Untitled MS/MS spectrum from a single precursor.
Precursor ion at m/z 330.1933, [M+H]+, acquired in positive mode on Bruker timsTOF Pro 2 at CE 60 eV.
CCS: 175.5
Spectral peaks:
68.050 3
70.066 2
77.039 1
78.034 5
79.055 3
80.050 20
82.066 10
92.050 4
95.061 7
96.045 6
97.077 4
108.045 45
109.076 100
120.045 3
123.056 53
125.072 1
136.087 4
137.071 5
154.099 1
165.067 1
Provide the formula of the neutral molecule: C17H23N5O2. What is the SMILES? Cc1cc(C)n(CC(=O)NCc2ccncc2OC2CCNC2)n1.
